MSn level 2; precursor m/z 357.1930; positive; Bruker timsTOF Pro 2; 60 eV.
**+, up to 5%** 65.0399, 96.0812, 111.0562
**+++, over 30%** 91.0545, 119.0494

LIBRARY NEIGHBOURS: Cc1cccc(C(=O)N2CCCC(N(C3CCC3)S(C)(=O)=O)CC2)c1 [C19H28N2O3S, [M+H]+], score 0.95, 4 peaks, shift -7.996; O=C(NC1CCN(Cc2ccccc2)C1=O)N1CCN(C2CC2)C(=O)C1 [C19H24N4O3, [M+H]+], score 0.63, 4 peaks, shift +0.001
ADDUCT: [M+H]+
NEUTRAL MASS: 356.1848
CANDIDATE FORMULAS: C17H29N2O4P (-2.2 ppm), C19H24N4O3 (+2.5 ppm), C15H32O7S (-3.2 ppm); 48 CHNOPSFCl formulas within 10 ppm
FORMULA: C19H24N4O3
GROUPS: amide; tertiary amine; benzene ring; piperidine
SMILES: Cc1cc(NC(=O)CN2CCC(NC(=O)c3ccccc3C)CC2)no1
